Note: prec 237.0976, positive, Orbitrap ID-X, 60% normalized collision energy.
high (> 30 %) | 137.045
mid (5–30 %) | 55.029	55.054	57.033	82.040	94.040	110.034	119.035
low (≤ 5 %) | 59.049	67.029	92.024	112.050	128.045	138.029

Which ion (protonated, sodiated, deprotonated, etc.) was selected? [M+H]+. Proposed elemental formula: C10H12N4O3. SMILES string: O=c1nc[nH]c2c1ncn2C1CCC(CO)O1. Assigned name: didanosine.
